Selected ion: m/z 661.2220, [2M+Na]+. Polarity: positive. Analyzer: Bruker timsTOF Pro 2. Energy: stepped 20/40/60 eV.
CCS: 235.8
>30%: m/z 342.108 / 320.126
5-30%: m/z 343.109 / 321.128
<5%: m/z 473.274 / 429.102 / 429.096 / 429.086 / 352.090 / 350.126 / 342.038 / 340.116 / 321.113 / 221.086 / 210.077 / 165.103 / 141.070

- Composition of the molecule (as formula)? C15H17N3O5
- Give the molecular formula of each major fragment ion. 165.103 C9H13N2O+
- SMILES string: CC(C)C(NC(=O)c1ccc(C(=O)O)o1)c1nc(C2CC2)no1
